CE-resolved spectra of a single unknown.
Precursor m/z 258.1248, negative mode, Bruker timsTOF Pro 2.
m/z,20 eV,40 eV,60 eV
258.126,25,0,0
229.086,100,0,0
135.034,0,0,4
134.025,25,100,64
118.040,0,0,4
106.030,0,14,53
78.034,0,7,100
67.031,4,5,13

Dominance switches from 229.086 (C12H11N3O2-) to 78.034 (C5H4N-) across the collision energy range.
Which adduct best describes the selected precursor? [M-H]-
What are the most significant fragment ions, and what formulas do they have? 229.086 C12H11N3O2-, 134.025 C7H4NO2-, 106.030 C6H4NO-, 78.034 C5H4N-, 67.031 C3H3N2-
What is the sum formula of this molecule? C14H17N3O2
Resolved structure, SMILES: CCOc1ccc(NC(=O)CCn2cccn2)cc1
